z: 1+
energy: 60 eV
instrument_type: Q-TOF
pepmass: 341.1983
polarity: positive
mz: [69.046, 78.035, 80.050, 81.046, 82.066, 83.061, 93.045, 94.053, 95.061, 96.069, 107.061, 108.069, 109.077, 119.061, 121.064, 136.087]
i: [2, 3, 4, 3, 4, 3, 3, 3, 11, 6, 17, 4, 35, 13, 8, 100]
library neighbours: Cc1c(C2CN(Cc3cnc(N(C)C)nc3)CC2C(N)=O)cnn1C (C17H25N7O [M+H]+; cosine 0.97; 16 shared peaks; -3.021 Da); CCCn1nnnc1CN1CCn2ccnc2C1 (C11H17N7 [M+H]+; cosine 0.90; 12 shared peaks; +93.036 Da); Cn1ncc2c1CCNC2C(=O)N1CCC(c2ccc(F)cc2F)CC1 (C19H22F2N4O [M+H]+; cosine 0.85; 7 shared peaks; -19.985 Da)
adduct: [M+H]+
neutral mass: 340.1899
formula: C19H24N4O2
fragments: 136.087 C7H10N3+, 121.064 C8H9O+, 119.061 C7H7N2+, 107.061 C6H7N2+, 95.061 C5H7N2+
smiles: CN(C)c1ncc(CN2CCCC2c2cccc3c2OCCO3)cn1
